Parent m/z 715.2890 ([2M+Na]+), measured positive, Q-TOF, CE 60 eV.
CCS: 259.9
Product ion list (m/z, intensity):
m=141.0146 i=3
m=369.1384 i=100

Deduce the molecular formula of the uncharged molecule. C19H20F2N2O2. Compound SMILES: CN(Cc1ccccc1)C(=O)CCCNC(=O)c1ccc(F)cc1F. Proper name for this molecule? N-benzyl-4-[(2,4-difluorophenyl)formamido]-N-methylbutanamide.
